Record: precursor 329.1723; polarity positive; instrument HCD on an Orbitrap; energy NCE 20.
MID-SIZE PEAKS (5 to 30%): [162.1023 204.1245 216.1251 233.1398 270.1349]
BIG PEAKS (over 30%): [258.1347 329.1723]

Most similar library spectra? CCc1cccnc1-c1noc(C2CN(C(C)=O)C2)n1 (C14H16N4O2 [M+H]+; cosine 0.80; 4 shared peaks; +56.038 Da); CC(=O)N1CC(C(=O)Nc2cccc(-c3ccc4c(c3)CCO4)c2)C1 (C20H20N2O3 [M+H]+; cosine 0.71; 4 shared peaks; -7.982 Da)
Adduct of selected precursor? [M+H]+
Which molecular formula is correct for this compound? C16H20N6O2
Label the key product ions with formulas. 270.1349 C14H16N5O+; 258.1347 C13H16N5O+; 233.1398 C12H17N4O+; 204.1245 C10H14N5+; 162.1023 C9H12N3+
Structure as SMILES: CC(=O)N1CC(C(=O)Nc2cc(C(C)C)nn2-c2ncccn2)C1
